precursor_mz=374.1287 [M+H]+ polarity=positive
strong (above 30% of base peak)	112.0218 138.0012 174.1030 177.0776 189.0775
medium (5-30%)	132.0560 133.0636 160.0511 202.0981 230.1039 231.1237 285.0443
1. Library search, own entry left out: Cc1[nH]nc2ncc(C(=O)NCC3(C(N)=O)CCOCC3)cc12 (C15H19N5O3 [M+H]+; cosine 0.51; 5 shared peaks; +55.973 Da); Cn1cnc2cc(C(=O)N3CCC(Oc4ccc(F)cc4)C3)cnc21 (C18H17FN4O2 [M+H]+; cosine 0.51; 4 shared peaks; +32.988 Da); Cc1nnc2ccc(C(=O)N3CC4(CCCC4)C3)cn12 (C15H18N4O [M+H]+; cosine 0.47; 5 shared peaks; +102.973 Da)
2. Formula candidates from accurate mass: C17H19N5O3S (+1.5 ppm), C16H21ClFN3O4 (+2.6 ppm), C11H19ClF3N7O2 (-7.1 ppm), C11H24ClN5O5S (+7.4 ppm), C14H15N9O4 (-8.8 ppm); 102 CHNOPSFCl formulas within 10 ppm
3. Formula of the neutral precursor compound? C17H19N5O3S
4. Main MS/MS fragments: 231.1237 C12H15N4O+, 202.0981 C11H12N3O+, 189.0775 C9H9N4O+, 177.0776 C8H9N4O+, 174.1030 C10H12N3+, 160.0511 C8H6N3O+, 138.0012 C6H4NOS+, 112.0218 C5H6NS+
5. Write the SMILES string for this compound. c12cnn(C(C)C)c1nc(C)cc2C(=O)NCCc1nc(C(=O)O)cs1
6. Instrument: Bruker timsTOF Pro 2
7. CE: 40 eV
8. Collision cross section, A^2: 189.3
